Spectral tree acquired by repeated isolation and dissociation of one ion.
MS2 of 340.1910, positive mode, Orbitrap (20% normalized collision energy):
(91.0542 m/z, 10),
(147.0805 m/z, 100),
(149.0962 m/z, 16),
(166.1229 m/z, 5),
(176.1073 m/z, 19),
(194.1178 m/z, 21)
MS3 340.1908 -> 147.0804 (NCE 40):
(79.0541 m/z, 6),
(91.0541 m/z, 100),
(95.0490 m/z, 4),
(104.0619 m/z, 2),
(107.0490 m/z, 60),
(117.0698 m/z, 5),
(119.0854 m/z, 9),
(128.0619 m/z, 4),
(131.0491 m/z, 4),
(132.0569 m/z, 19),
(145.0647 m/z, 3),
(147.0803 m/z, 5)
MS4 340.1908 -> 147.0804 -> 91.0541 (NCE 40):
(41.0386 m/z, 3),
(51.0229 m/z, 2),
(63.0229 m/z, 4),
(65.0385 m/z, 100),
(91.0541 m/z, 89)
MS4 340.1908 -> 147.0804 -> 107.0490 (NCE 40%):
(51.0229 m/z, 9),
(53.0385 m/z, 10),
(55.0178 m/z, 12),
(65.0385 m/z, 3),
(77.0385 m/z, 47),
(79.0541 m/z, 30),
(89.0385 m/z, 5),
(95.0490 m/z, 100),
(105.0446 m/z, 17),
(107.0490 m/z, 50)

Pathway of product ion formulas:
C21H26NO3+ -(C11H15NO2)-> C10H11O+ -(C3H4O)-> C7H7+
C21H26NO3+ -(C11H15NO2)-> C10H11O+ -(C3H4)-> C7H7O+
adduct: [M+H]+
formula: C21H25NO3
smiles: CC(O)(CCc1ccccc1)C(=O)NC1CCCOc2ccccc21
